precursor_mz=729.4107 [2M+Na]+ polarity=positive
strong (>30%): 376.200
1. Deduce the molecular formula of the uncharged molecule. C21H27N3O2
2. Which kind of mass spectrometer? Bruker timsTOF Pro 2
3. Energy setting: 60 eV
4. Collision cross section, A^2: 269.6
